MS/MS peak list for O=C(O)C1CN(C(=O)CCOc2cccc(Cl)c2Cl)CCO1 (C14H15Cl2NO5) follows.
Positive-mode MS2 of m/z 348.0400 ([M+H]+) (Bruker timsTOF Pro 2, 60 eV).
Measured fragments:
**high, above 30% of base peak** 86.0606 [C4H8NO+] 111.0001 [C6H4Cl+] 144.9611 [C6H3Cl2+] 146.9765 [C6H5Cl2+]
**mid, 5-30%** 108.9849 [C6H2Cl+] 130.0504 [C5H8NO3+] 172.9674 174.9711 [C7H5Cl2O+]
